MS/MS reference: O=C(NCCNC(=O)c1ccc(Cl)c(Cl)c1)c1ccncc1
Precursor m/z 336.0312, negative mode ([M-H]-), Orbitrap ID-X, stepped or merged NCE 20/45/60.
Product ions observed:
strong (>30%): 336.0311 41.9980
medium (5-30%): 121.0401 187.9668
weak (<5%): 190.0617
